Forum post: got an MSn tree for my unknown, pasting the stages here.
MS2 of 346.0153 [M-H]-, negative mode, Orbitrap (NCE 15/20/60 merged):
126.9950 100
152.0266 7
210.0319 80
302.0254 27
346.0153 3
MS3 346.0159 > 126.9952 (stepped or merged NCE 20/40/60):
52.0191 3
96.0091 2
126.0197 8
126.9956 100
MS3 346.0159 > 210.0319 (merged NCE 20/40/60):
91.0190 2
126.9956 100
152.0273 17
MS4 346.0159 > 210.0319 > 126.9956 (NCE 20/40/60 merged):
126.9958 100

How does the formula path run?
C13H13ClNO6S- -(C7H9NO5S)-> C6H4ClO-
C13H13ClNO6S- -(C3H4O4S)-> C10H9ClNO2- -(C4H5NO)-> C6H4ClO-
FORMULA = C13H14ClNO6S
SMILES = O(CC(=O)N1CCS(=O)(=O)CC1C(=O)O)c1ccccc1Cl
